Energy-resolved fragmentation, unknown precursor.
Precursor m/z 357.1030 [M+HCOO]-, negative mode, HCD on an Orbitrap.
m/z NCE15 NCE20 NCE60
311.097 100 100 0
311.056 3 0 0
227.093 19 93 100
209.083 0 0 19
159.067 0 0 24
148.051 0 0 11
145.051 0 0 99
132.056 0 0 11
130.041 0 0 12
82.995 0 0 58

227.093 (C12H11N4O-) becomes the base peak at high energy, while 311.097 (C16H15N4OS-) holds that role at low energy.
FRAGMENTS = 311.097 C16H15N4OS-, 227.093 C12H11N4O-, 209.083 C12H9N4-, 159.067 C8H7N4-, 145.051 C7H5N4-, 132.056 C7H6N3-, 130.041 C7H4N3-, 82.995 C4H3S-
FORMULA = C16H16N4OS
SMILES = c1ccsc1C(O)(CNc1ncnc2ncccc12)C1CC1
